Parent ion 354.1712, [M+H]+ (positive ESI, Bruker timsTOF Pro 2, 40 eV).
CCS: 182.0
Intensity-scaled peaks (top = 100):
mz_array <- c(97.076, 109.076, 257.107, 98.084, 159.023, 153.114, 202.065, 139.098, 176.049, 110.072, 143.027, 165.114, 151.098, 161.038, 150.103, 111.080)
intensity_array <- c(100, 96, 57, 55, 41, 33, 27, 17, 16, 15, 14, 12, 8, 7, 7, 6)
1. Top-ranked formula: C14H23N7O2S
2. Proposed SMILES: CCc1nc(CN2CCN(S(=O)(=O)c3cn(C)c(C)n3)CC2)n[nH]1
